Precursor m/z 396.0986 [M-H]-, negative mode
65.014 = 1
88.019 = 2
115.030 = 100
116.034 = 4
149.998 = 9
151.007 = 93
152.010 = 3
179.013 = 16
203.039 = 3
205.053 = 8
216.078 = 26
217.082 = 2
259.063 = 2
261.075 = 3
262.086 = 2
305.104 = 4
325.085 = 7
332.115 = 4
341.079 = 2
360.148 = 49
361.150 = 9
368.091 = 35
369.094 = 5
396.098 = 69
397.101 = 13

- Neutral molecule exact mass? 397.1054
- Formula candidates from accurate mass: C23H15N3O4 (-1.0 ppm), C18H16ClN7O2 (+1.2 ppm), C16H20N3O7P (+5.0 ppm); 165 CHNOPSFCl formulas within 10 ppm
- What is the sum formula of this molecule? C18H16ClN7O2
- Write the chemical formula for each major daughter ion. 368.091 C18H15ClN5O2-, 216.078 C11H10N3O2-, 179.013 C7H4ClN4-
- Determine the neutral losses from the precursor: N2 (nitrogen) to 368.091
- Write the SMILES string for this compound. O=C1NCCN1c1cccc(NC(=O)c2ccc(-n3cnnn3)cc2Cl)c1C
- MS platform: Bruker timsTOF Pro 2
- CE: 20/40/60 eV combined
- CCS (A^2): 214.8
